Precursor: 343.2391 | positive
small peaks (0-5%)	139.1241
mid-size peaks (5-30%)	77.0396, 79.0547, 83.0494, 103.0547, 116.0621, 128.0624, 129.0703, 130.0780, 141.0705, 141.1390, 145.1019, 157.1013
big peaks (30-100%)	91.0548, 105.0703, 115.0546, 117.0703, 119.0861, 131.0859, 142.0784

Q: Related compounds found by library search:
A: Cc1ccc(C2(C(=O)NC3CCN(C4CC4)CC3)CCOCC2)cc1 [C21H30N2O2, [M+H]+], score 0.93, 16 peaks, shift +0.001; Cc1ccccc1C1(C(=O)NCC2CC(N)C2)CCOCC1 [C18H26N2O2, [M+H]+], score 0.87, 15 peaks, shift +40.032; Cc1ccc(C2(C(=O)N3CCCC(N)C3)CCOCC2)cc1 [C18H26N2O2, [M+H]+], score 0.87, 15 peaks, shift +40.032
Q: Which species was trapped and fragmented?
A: [M+H]+
Q: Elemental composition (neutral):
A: C21H30N2O2
Q: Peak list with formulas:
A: 142.0784 C11H10+, 131.0859 C10H11+, 119.0861 C9H11+, 117.0703 C9H9+, 105.0703 C8H9+
Q: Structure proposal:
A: C1CCC2CN(C(=O)C3(c4ccccc4C)CCOCC3)CCN2C1
Q: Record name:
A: 2-[4-(2-methylphenyl)oxane-4-carbonyl]-octahydro-1H-pyrido[1,2-a]pyrazine
Q: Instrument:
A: Bruker timsTOF Pro 2
Q: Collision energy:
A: 60 eV
Q: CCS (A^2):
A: 179.4
